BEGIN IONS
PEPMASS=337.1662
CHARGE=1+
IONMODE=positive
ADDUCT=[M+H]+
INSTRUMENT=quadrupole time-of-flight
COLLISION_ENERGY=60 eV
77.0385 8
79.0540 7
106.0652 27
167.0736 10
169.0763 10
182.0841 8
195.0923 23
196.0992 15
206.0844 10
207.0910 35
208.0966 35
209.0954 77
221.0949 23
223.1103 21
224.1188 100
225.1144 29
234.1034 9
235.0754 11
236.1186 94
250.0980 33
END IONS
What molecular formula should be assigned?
C19H20N4O2
What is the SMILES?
CCC(=O)NCC(=O)Nc1ccc(-c2nc3ccccc3n2C)cc1
